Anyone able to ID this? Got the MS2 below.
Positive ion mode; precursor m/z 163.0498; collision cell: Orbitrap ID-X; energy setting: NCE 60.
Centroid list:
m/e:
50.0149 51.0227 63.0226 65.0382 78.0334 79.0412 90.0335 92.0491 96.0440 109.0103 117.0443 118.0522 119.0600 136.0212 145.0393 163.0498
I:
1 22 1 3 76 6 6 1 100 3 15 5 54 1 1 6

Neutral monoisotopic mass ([M+H]+): 163.0498 - 1.0073 = 162.0425 Da
We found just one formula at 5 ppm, C8H6N2O2, with -2.5 ppm error and RDBE 7.
Major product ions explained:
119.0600 C7H7N2+, loss of carbon dioxide (CO2)
118.0522 C7H6N2+, loss of CHO2
117.0443 C7H5N2+, loss of formic acid (or H2O + CO) (CH2O2)
For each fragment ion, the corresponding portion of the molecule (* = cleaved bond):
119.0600 *c1cccc2nccn12
118.0522 *c1cccc2nccn12
117.0443 *c1cccc2nccn12
The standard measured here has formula C8H6N2O2 and structure O=C(O)c1cccc2nccn12.
